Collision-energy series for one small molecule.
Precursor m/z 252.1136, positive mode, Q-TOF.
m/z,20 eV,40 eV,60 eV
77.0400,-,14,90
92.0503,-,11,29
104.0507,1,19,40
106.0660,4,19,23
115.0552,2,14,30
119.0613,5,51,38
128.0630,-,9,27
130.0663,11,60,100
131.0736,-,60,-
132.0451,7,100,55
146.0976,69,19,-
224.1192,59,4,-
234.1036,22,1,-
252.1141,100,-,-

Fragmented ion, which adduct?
[M+H-NH3]+
Candidate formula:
C15H16N4O
Structure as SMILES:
NCc1cccc(NC(=O)c2ccnc(C3CC3)n2)c1
